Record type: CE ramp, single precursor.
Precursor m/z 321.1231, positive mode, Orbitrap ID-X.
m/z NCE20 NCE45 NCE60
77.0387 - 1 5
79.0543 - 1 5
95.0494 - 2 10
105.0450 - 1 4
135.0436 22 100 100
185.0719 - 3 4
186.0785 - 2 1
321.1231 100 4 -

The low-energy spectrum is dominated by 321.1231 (C19H17N2O3+), the high-energy spectrum by 135.0436 (C8H7O2+).
adduct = [M+H]+
fragments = 135.0436 C8H7O2+
formula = C19H16N2O3
class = Isoquinolones and derivatives
smiles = COc1ccccc1C(=O)N1CCn2c1cc1ccccc1c2=O
